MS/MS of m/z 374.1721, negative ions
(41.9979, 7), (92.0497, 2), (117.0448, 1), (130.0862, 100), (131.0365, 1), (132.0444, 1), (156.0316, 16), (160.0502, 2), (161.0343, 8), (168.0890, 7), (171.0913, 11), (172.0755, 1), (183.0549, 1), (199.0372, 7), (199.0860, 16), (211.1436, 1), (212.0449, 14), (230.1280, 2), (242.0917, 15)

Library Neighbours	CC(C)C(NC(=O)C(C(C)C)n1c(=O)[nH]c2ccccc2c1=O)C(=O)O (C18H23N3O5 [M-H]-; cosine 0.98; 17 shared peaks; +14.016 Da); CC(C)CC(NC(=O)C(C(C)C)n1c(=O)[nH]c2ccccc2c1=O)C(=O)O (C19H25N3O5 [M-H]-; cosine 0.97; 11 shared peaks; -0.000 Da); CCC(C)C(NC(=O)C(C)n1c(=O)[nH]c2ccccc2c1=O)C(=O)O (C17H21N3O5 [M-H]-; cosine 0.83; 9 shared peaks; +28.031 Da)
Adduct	[M-H]-
Formula	C19H25N3O5
Fragments	41.9979 CNO-
Class	Carboxylic acids and derivatives
Smiles	c1ccc2[nH]c(=O)n(C(C(=O)NC(C(=O)O)C(C)CC)C(C)C)c(=O)c2c1
Name	EiM07-17671
Instrument	Orbitrap ID-X
Collision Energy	NCE 60%
